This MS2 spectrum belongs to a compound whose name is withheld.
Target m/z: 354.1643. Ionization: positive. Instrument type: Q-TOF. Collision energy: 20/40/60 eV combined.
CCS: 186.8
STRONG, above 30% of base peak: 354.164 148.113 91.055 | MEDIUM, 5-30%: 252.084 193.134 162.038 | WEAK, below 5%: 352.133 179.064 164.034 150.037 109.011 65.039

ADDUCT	[M+H]+
NEUTRAL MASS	353.1562
FORMULA	C20H23N3OS
RDBE	11
SMILES	C(=O)(CN(CC)Cc1ccccc1)NCCc1nc2ccccc2s1
